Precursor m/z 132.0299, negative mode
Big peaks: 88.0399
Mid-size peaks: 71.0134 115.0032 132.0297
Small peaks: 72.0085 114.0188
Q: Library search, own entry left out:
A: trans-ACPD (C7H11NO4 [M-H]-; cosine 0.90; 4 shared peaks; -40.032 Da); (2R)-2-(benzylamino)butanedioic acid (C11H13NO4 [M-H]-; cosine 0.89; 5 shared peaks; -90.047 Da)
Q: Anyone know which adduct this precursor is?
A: [M-H]-
Q: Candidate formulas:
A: C4H7NO4 (-2.5 ppm)
Q: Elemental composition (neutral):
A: C4H7NO4
Q: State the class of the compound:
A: Carboxylic acids and derivatives / Amino acids, peptides, and analogues
Q: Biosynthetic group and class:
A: Amino acids and Peptides / Small peptides
Q: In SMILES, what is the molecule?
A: NC(CC(=O)O)C(=O)O
Q: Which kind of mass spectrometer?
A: Orbitrap ID-X
Q: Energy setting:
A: NCE 30%
